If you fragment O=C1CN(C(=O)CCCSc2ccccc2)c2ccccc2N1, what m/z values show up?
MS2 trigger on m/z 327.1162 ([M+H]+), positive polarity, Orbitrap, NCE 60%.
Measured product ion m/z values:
{"peak_list": [[69.0331, 0.72, "C4H5O+"], [94.0648, 0.11, "C6H8N+"], [109.0102, 0.28, "C6H5S+"], [119.0600, 0.22, "C7H7N2+"], [121.0755, 0.18, "C7H9N2+"], [123.0259, 0.45, "C7H7S+"], [135.0260, 0.16, "C8H7S+"], [137.0416, 0.38, "C8H9S+"], [147.0550, 1.00, "C8H7N2O+"], [151.0573, 0.12, "C9H11S+"], [188.0530, 0.14, "C11H10NS+"], [217.0974, 0.20, "C12H13N2O2+"]]}
